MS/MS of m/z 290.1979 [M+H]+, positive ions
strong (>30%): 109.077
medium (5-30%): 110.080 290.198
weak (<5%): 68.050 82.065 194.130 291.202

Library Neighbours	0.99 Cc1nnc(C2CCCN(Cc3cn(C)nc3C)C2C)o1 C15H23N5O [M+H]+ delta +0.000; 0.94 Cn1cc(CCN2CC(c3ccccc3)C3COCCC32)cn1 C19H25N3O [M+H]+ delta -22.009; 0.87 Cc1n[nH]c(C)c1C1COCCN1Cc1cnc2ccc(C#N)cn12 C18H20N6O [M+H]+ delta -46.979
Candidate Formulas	C15H23N5O (+1.3 ppm), C12H24FN5O2 (-2.7 ppm), C14H28ClN3O (-5.1 ppm), C10H23F4N5 (+5.8 ppm), C14H27NO5 (+5.9 ppm); 7 CHNOPSFCl formulas within 10 ppm
Formula	C15H23N5O
Precursor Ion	C15H24N5O+
Smiles	Cc1nn(C)cc1CNC1CCCOC1c1nccn1C
Name	(2S,3S)-N-[(1,3-dimethyl-1H-pyrazol-4-yl)methyl]-2-(1-methyl-1H-imidazol-2-yl)oxan-3-amine
Instrument	Bruker timsTOF Pro 2
Collision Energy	20/40/60 eV combined
Ccs	167.1
